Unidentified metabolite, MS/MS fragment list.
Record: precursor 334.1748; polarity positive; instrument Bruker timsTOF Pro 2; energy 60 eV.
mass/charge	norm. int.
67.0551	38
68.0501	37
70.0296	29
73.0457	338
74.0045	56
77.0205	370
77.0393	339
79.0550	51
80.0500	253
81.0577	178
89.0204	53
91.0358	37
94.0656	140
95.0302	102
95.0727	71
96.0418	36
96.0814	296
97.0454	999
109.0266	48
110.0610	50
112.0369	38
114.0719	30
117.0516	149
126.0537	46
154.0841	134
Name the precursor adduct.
[M+H]+
MONOISOTOPIC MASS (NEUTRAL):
333.1664
What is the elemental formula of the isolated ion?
C15H23F3N3O2+
Annotated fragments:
154.0841 C6H11F3N+, 117.0516 C6H7F2+, 96.0814 C6H10N+, 94.0656 C6H8N+, 81.0577 C5H7N+, 80.0500 C5H6N+, 77.0205 C3H3F2+, 73.0457 C4H6F+
m/z 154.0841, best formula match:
C6H11F3N+
Q: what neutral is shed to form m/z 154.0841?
C9H12N2O2
Assigned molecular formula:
C15H22F3N3O2
Rings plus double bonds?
5
Substructures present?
urea; trifluoromethyl
In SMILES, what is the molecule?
Cc1noc(C)c1C(C)CNC(=O)N1CC(C)(CC(F)(F)F)C1
